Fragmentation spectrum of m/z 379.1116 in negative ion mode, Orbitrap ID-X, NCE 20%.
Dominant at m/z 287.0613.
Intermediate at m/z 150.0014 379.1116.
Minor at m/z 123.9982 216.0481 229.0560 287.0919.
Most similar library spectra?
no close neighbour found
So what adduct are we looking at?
[M-H]-
Mass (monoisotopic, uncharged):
380.1195
Formula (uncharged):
C21H20N2O3S
Which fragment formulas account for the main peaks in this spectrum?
150.0014 C7H4NOS-
Write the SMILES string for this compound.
c1cc(OC)ccc1OCC(=O)Nc1ccc(SCc2cccnc2)cc1
